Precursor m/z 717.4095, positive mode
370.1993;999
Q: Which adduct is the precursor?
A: [2M+Na]+
Q: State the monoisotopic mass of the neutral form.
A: 347.2097
Q: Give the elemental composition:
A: C20H29NO4
Q: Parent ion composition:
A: C40H58N2NaO8+
Q: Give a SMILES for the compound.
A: CCOC1CC(CO)(NC(=O)C2CCc3ccc(OC)cc32)C1(C)C
Q: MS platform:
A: Bruker timsTOF Pro 2
Q: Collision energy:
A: 60 eV
Q: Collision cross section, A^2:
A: 265.7
